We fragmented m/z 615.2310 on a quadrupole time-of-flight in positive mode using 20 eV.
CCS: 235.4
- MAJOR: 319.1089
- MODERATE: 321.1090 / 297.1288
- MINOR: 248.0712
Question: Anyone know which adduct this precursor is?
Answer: [2M+Na]+
Question: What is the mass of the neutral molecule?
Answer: 296.1195
Question: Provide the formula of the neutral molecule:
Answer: C14H20N2O3S
Question: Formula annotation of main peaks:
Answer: 319.1089 C14H20N2NaO3S+
Question: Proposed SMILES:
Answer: CCNC(=O)NC(=O)C(C)SCc1cccc(OC)c1
